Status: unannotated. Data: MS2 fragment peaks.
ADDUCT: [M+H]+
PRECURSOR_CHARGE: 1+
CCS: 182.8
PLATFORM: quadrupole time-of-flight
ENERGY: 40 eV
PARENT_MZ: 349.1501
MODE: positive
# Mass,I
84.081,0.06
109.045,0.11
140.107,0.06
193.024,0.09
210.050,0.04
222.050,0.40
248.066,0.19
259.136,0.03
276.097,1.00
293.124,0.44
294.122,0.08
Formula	C17H21FN4OS
Groups	amide, aniline nitrogen, benzene ring, piperidine, aryl fluoride
Smiles	CCC(=O)NC1CCCN(c2nnc(Cc3ccc(F)cc3)s2)C1
